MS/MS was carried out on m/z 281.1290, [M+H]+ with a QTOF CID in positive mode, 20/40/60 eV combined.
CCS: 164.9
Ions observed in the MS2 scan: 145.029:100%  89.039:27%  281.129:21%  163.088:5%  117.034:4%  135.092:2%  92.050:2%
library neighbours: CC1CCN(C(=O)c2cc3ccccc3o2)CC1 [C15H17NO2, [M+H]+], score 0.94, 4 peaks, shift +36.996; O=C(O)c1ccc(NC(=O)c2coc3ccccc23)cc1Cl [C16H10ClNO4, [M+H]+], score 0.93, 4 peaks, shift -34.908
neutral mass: 280.1212
formula: C17H16N2O2
fragments: 163.088 C9H11N2O+, 145.029 C9H5O2+, 117.034 C8H5O+, 89.039 C7H5+
smiles: CCN(Cc1ccccn1)C(=O)c1coc2ccccc12
name: N-ethyl-N-[(pyridin-2-yl)methyl]-1-benzofuran-3-carboxamide
